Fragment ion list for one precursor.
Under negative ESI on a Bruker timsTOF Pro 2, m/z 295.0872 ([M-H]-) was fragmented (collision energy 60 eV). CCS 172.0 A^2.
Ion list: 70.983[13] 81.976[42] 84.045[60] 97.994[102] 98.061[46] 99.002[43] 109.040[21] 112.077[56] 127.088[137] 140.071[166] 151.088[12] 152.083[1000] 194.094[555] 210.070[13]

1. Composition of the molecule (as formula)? C12H16N4O3S
2. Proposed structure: CC(=O)N1CCC(C)(C(=O)Nc2nc(C(N)=O)cs2)C1
